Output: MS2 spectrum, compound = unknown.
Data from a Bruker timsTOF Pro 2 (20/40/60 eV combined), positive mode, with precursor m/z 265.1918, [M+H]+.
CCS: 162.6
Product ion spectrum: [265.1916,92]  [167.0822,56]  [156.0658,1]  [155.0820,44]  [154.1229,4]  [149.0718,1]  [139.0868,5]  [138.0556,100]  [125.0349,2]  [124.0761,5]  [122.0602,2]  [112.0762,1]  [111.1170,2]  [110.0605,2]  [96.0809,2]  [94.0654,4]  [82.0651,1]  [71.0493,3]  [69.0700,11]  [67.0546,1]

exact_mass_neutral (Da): 264.1838. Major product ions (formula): 167.0822 C8H11N2O2+, 155.0820 C7H11N2O2+, 138.0556 C7H8NO2+, 124.0761 C7H10NO+, 69.0700 C5H9+. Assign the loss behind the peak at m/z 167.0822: C7H14. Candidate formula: C15H24N2O2. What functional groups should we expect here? amide. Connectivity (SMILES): C1CCCCC(CC)N1C(=O)c1cc(C(C)C)on1.
